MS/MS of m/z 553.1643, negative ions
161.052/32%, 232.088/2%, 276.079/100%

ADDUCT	[2M-H]-
FORMULA	C13H12FN3O3
RDBE	9
SMILES	c1(C(=O)NC(C)C(=O)O)ccn(-c2cccc(F)c2)n1
NAME	(2S)-2-{[1-(3-fluorophenyl)-1H-pyrazol-3-yl]formamido}propanoic acid
INSTRUMENT	Bruker timsTOF Pro 2
COLLISION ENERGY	40 eV
CCS	220.8
